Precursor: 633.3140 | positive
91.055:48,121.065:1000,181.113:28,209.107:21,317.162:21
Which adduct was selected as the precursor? [2M+H]+
Write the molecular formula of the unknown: C16H20N4O3
Which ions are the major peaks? 121.065 C8H9O+, 91.055 C7H7+
Diagnostic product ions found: 121.065 = methoxybenzyl, 91.055 = benzyl/tropylium
Report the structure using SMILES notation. COc1ccc(CN2CCCN(c3nnc(C)o3)CC2=O)cc1
Instrument: Bruker timsTOF Pro 2
CE: 60 eV
Collision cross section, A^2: 243.2
